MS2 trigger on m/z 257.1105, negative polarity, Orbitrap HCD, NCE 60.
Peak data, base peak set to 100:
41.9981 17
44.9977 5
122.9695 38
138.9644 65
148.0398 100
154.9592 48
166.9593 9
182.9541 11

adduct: [M-H]-
neutral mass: 258.1180
formula: C12H16F2N2O2
